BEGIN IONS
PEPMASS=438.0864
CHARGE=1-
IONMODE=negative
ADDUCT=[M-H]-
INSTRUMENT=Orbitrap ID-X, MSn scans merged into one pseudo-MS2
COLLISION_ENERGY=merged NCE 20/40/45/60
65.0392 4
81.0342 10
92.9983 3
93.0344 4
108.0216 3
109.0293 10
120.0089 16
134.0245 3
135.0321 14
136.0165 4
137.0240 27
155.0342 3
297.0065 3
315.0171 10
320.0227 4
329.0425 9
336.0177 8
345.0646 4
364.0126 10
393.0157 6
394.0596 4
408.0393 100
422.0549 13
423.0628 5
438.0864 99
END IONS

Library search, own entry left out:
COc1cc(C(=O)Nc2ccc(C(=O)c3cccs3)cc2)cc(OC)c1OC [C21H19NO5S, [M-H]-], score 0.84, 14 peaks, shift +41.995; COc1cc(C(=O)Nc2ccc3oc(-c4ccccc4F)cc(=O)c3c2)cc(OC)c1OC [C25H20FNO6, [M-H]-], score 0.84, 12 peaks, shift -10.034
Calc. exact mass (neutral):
439.0935
What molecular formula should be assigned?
C22H18ClN3O5
Write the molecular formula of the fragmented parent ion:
C22H17ClN3O5-
Index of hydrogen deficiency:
15
Structural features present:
amide, methoxy, benzene ring, pyridine, aryl chloride
Elucidated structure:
COc1cc(C(=O)Nc2ccc(Cl)c(-c3nc4ncccc4o3)c2)cc(OC)c1OC
